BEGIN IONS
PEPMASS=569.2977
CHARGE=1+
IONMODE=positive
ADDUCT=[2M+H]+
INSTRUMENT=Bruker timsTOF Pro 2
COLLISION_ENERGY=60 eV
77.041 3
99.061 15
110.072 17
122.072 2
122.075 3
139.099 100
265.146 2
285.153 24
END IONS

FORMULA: C13H18F2N4O
FRAGMENTS: 285.153 C13H19F2N4O+, 99.061 C6H8F+
SMILES: O=C(NCc1nncn1C1CC1)C1CCCC(F)(F)C1
